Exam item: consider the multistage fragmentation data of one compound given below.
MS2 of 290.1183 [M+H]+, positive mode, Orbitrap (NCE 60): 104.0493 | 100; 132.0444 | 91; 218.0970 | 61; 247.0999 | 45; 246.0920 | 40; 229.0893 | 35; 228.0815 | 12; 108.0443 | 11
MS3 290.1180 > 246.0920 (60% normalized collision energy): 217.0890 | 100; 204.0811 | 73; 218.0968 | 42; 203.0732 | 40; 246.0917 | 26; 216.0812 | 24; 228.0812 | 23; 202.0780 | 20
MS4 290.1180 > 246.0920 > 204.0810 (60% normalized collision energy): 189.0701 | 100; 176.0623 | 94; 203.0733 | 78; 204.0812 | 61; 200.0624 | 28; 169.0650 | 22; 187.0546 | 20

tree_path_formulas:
C19H16NO2+ -(C2H4O)-> C17H12NO+ -(C2H2O)-> C15H10N+
{"formula": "C19H15NO2", "smiles": "COc1ccc2cc(C(=O)C=Cc3cccnc3)ccc2c1"}
